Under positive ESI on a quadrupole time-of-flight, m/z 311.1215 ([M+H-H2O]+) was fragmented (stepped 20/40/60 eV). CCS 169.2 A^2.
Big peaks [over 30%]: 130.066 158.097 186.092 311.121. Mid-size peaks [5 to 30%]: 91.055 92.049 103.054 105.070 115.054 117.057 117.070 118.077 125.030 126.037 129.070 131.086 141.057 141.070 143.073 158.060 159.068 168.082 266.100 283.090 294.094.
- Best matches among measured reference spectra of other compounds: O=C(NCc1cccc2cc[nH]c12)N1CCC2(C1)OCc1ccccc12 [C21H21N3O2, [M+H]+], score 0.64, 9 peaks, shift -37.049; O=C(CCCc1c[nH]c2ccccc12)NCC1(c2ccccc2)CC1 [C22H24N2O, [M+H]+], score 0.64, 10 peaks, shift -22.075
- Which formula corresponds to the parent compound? C18H20N2O2S
- Which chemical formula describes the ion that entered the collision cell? C18H19N2OS+
- What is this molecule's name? 2-[(5-methylpyridin-2-yl)sulfinyl]-N-(1-phenylcyclobutyl)acetamide
- Annotation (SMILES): Cc1ccc(S(=O)CC(=O)NC2(c3ccccc3)CCC2)nc1
